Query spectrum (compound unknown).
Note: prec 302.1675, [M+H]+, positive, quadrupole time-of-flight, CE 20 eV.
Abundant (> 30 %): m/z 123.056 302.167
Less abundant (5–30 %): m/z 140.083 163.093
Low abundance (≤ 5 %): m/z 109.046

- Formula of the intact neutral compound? C17H20FN3O
- Inferred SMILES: O=C(NC1CCC(c2cccc(F)c2)C1)c1n[nH]c(C)c1C
